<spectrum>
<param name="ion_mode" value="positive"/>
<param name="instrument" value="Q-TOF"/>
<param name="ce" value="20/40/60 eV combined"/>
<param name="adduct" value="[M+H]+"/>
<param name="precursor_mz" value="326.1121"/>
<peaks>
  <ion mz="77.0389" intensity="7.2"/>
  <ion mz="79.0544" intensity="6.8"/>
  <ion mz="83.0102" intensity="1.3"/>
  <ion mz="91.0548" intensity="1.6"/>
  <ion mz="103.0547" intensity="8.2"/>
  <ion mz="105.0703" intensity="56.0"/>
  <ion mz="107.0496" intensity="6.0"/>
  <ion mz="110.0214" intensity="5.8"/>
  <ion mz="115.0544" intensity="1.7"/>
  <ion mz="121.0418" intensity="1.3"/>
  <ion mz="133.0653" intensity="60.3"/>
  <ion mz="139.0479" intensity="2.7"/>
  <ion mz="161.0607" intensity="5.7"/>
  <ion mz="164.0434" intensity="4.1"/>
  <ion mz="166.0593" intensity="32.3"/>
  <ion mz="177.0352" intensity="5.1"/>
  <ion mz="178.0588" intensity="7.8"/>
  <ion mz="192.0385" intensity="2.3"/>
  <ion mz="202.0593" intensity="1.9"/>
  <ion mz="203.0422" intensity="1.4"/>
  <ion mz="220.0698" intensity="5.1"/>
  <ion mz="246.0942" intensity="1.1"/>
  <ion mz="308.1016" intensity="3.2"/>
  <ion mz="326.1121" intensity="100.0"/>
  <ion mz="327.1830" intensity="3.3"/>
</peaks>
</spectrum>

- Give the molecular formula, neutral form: C15H14F3N3O2
- Structure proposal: O=C(Nc1cnn(CC(F)(F)F)c1)C1COc2ccccc2C1
